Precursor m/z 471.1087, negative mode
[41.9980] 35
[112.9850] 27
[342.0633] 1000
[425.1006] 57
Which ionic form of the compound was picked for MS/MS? [M+HCOO]-
Mass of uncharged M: 426.1095
Assigned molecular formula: C21H19ClN4O4
Main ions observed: 425.1006 C21H18ClN4O4-; 41.9980 CNO-
Name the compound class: Organoheterocyclic compounds > Quinolines and derivatives > Quinoline carboxamides
Suggested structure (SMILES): COc1cc2nccc(Oc3ccc(NC(=O)NC4CC4)c(Cl)c3)c2cc1C(N)=O
Library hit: Lenvatinib
MS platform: Orbitrap ID-X
Energy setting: NCE 20
